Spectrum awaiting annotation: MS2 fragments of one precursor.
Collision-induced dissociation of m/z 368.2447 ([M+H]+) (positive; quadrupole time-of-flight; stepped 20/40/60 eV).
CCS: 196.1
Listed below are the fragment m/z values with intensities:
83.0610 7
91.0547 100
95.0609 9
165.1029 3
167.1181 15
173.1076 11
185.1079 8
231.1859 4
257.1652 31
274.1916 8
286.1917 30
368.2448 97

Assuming [M+H]+, subtracting the adduct gives 368.2447 - 1.0073 = 367.2374 Da for the neutral.
A 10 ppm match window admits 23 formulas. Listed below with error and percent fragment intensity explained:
C21H29N5O +0.6 ppm, 96%
C18H30FN5O2 -2.5 ppm, 65%
C19H34N3O2P -3.9 ppm, 70%
C14H34N5O4P +7.0 ppm, 85%
best_formula=C21H29N5O ppm_error=+0.6 rdbe=10
Annotated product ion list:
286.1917 C17H24N3O+, loss of C4H6N2
257.1652 C16H21N2O+, loss of C5H9N3
167.1181 C9H15N2O+, loss of C12H15N3
95.0609 C5H7N2+, loss of C16H23N3O
91.0547 C7H7+, loss of C14H23N5O; benzyl/tropylium
Substructures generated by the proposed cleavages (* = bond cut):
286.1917 *CNC(=O)N1CCC2(CCN(Cc3ccccc3)CC2)C1
257.1652 *C(=O)N1CCC2(CCN(Cc3ccccc3)CC2)C1
167.1181 *C(=O)N1CCC2(CCN(*)CC2)C1
95.0609 *Cc1c[nH]nc1C
Annotation: Cc1n[nH]cc1CNC(=O)N1CCC2(CCN(Cc3ccccc3)CC2)C1, C21H29N5O
